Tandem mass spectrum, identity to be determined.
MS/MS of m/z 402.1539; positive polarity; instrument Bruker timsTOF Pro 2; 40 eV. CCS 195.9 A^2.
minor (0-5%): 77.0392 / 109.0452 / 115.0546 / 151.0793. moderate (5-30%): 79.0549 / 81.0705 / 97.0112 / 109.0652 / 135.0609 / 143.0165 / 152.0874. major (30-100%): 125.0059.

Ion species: [M+H]+. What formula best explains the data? C22H24FNO3S. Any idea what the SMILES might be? O=C(NC1CC1c1cccc(F)c1)C1(S(=O)(=O)c2ccccc2)CCCCC1.
